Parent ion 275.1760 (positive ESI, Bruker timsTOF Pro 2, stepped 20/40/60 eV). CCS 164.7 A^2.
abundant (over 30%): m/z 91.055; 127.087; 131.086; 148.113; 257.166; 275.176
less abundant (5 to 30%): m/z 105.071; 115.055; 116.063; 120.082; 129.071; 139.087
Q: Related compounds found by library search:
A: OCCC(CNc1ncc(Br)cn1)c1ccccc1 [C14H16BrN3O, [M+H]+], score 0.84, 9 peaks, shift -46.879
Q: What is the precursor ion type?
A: [M+H]+
Q: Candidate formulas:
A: C16H22N2O2 (+2.2 ppm), C14H27O3P (-3.9 ppm), C15H27ClO2 (-4.5 ppm), C11H23ClN6 (+5.3 ppm); 8 CHNOPSFCl formulas within 10 ppm
Q: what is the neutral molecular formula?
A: C16H22N2O2
Q: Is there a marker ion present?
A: 91.055 = benzyl/tropylium
Q: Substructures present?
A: amide, alcohol, nitrile, benzene ring
Q: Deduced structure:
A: CC(C)(C#N)CC(=O)NCC(CCO)c1ccccc1
